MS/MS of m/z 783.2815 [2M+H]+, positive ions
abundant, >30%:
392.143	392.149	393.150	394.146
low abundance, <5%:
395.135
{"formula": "C19H25N3O2S2", "instrument": "Bruker timsTOF Pro 2", "collision_energy": "20 eV", "ccs": "289.2"}
